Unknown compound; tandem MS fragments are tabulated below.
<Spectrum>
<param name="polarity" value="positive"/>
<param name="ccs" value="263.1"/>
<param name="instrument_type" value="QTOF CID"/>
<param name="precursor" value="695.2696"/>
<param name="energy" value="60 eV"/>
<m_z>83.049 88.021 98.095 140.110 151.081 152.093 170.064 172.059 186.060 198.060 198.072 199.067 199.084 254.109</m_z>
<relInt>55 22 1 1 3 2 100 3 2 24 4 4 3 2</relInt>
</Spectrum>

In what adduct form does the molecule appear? [2M+H]+
Which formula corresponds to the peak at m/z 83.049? C5H7O+
Anyone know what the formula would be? C17H21N3O3S
Moieties: amide, thioether, benzene ring
In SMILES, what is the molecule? O=C(N)Cc1ccc(NC(=O)C2CSCN2C(=O)C2CCC2)cc1
